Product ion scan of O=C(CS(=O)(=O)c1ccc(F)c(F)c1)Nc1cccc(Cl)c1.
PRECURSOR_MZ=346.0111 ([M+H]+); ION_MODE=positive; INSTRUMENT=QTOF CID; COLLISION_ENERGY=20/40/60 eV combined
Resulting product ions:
{"peak_list": [[128.0265,100.0,"C6H7ClN+"],[113.0201,98.0,"C6H3F2+"],[176.9823,60.9,"C6H3F2O2S+"],[93.0575,26.1,"C6H7N+"],[141.0262,21.1],[110.9994,10.2,"C6H4Cl+"],[327.9999,8.8,"C14H9ClF2NO2S+"],[151.0185,7.5],[346.0100,7.3,"C14H11ClF2NO3S+"],[218.9926,5.7,"C8H5F2O3S+"],[141.0164,3.1],[63.0229,2.8]]}
Ion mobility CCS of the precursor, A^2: 171.1
